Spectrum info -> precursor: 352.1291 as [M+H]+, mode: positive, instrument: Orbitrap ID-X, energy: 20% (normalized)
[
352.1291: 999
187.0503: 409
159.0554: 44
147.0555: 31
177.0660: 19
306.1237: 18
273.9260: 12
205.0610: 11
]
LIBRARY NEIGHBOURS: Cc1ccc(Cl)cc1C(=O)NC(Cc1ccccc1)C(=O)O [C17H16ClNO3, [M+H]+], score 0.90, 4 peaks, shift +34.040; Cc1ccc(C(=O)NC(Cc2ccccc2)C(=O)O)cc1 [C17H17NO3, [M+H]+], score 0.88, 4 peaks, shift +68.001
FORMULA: C19H17N3O4
PRECURSOR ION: C19H18N3O4+
FRAGMENTS: 187.0503 C10H7N2O2+, 159.0554 C9H7N2O+, 147.0555 C8H7N2O+
RDBE: 13
GROUPS: carboxylic acid, amide, benzene ring, pyrimidine
SMILES: O=c1c2ccccc2ncn1CC(=O)NC(Cc1ccccc1)C(=O)O
